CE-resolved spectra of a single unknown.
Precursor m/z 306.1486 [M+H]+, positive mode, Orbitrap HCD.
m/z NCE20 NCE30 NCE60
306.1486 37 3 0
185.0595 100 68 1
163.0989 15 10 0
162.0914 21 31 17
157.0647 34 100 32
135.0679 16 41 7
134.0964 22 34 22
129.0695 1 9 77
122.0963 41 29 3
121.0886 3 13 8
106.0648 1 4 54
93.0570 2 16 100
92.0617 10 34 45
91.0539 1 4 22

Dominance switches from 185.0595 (C12H9O2+) to 93.0570 (C6H7N+) across the collision energy range.
{"fragments": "185.0595 C12H9O2+, 163.0989 C10H13NO+, 162.0914 C10H12NO+, 157.0647 C11H9O+, 135.0679 C8H9NO+, 134.0964 C9H12N+, 129.0695 C10H9+, 122.0963 C8H12N+", "formula": "C20H19NO2", "smiles": "CCN(C(=O)COc1cccc2ccccc12)c1ccccc1"}
